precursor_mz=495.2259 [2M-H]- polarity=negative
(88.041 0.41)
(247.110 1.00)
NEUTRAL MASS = 248.1161
FORMULA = C13H16N2O3
FRAGMENTS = 247.110 C13H15N2O3-, 88.041 C3H6NO2-
SMILES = O=C(O)CCNC(=O)NC1Cc2ccccc2C1
INSTRUMENT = Bruker timsTOF Pro 2
COLLISION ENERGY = 20/40/60 eV combined
CCS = 216.2
